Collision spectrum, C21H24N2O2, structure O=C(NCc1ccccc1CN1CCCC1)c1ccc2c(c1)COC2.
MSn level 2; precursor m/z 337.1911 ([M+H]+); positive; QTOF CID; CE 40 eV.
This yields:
# MZ,rel_int
91.054,12
105.070,11
118.065,3
119.049,34
147.044,100
174.128,5
